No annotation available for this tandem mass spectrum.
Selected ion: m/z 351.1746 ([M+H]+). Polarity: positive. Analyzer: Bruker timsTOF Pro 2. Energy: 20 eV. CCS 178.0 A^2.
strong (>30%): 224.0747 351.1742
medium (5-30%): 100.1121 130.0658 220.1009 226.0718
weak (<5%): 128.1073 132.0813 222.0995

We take [M+H]+, so the intact neutral weighs 351.1746 - 1.0073 = 350.1673 Da.
formula_candidates=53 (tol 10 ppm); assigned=C18H26N2O3S; error=+2.6 ppm; rdbe=7
Interpreting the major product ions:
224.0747 C11H14NO2S+, loss of C7H13NO
130.0658 C9H8N+, loss of C9H19NO3S
128.1073 C7H14NO+, loss of C11H13NO2S
100.1121 C6H14N+, loss of C12H13NO3S
What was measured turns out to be c12ccccc1CN(S(=O)(=O)CC)C(C(=O)N1CCCC(C)C1)C2, i.e. C18H26N2O3S.
